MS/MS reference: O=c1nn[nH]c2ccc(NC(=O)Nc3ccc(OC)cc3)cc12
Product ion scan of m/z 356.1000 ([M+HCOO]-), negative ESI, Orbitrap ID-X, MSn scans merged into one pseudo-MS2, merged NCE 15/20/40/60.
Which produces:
# strong (above 30% of base peak)
105.0457 132.0328 161.0467 310.0942
# medium (5-30%)
41.9983 52.0191 104.0379 133.0406
# weak (below 5%)
90.0349 106.0297
